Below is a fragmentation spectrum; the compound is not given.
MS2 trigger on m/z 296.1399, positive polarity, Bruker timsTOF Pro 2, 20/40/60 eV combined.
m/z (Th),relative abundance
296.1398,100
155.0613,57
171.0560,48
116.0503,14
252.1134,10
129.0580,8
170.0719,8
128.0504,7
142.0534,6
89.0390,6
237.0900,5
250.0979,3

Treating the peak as [M+H]+ leaves a neutral of 296.1399 - 1.0073 = 295.1326 Da.
Candidate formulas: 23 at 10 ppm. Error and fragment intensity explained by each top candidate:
C8H19FN7O2P +1.5 ppm, 80%
C17H17N3O2 +1.9 ppm, 100%
C9H21N5O4S +4.1 ppm, 77%
C10H14FN9O +7.1 ppm, 100%
Tied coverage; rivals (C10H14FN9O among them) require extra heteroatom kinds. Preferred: C17H17N3O2, +1.9 ppm, RDBE 11.
The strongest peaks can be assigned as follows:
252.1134 C15H14N3O+, loss of C2H4O
250.0979 C15H12N3O+, loss of ethanol (C2H6O)
170.0719 C10H8N3+, loss of C7H10O2
129.0580 C9H7N+, loss of C8H11N2O2
128.0504 C9H6N+, loss of C8H12N2O2
Observed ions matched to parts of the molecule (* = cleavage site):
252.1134 *CC1(c2nc(-c3cccc4ncccc34)no2)CC1
250.0979 *CC1(c2nc(-c3cccc4ncccc34)no2)CC1
129.0580 *c1cccc2ncccc12
128.0504 *c1cccc2ncccc12
Spectrum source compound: CCOCC1(c2nc(-c3cccc4ncccc34)no2)CC1, C17H17N3O2.
